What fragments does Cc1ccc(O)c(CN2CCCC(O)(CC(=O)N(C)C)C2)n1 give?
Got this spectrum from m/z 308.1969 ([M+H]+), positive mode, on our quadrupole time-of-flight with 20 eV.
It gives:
96.081, 3
122.060, 9
169.134, 51
187.145, 57
221.129, 3
290.187, 12
308.198, 100
CCS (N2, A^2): 173.7
